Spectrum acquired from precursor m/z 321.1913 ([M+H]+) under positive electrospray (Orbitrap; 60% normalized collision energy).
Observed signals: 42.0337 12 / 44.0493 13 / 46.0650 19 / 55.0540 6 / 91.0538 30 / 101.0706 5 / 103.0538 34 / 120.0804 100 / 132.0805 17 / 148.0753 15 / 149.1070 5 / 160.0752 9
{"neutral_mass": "320.1848", "formula": "C16H24N4O3", "smiles": "CC(NC(=O)CNC(C)(C(N)=O)c1ccccc1)C(=O)N(C)C"}
